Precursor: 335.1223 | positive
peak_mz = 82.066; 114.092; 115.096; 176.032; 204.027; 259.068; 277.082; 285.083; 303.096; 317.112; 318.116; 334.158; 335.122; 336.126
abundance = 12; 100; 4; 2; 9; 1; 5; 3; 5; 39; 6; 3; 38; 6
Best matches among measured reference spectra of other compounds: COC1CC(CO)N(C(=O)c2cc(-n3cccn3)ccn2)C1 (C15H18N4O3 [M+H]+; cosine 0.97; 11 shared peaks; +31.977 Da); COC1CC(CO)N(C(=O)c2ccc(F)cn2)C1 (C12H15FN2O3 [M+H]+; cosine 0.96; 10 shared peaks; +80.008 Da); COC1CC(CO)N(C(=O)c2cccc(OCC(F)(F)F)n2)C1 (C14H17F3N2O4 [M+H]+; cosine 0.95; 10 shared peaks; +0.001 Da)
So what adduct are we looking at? [M+H]+
Possible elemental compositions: C14H17F3N2O4 (+2.9 ppm), C17H22N2OS2 (-7.0 ppm), C13H15FN8S (+7.7 ppm); 76 CHNOPSFCl formulas within 10 ppm
What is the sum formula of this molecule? C14H17F3N2O4
What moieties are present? amide; alcohol; methoxy; pyridine; pyrrolidine; trifluoromethyl
Structure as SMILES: c1cc(OCC(F)(F)F)cnc1C(=O)N1CC(OC)CC1CO
Instrument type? Bruker timsTOF Pro 2
Which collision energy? 20 eV
CCS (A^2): 173.6
